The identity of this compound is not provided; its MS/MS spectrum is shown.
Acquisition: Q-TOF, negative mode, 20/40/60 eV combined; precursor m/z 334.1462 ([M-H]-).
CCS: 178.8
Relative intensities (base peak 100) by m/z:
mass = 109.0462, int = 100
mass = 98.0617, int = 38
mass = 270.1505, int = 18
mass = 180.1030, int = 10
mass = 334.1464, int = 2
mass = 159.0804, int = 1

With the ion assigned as [M-H]-, the free molecule has mass 334.1462 + 1.0073 = 335.1535.
41 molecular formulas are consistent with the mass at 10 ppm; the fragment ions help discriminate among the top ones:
C18H22FNO4 +0.6 ppm, 100%
C11H19F2N7O3 +5.2 ppm, 100%
C16H19F2N5O -6.8 ppm, 100%
Coverage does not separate C18H22FNO4 from C11H19F2N7O3; the formula is C18H22FNO4 (+0.6 ppm, RDBE 8).
My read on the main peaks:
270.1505 C17H20NO2-, loss of CHFO2
180.1030 C10H14NO2-, loss of C8H7FO2
109.0462 C7H6F-, loss of C11H15NO4
98.0617 C5H8NO-, loss of C13H13FO3
Pieces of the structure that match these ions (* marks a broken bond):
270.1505 *c1ccccc1CC1(O)CCN(C(=O)C2(*)CCC2)CC1
180.1030 *C1(O)CCN(C(=O)C2(*)CCC2)CC1
109.0462 *Cc1ccccc1F
98.0617 *N1CCC(*)(O)CC1
The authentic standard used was 1-{4-[(2-fluorophenyl)methyl]-4-hydroxypiperidine-1-carbonyl}cyclobutane-1-carboxylic acid, C18H22FNO4, SMILES O=C(O)C1(C(=O)N2CCC(O)(Cc3ccccc3F)CC2)CCC1.
